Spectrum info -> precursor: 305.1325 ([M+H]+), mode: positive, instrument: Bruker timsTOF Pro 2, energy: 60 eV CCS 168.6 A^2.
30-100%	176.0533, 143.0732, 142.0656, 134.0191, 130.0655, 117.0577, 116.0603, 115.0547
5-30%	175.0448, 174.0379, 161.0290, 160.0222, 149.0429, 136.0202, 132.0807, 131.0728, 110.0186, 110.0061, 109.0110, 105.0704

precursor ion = C16H21N2O2S+
fragments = 176.0533 C10H10NS+; 175.0448 C10H9NS+; 161.0290 C9H7NS+; 160.0222 C9H6NS+; 109.0110 C6H5S+
formula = C16H20N2O2S
rdbe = 8
smiles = Cc1sc(-n2cccc2)c(C(=O)NCC2CCOC2)c1C
name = 4,5-dimethyl-N-[(oxolan-3-yl)methyl]-2-(1H-pyrrol-1-yl)thiophene-3-carboxamide
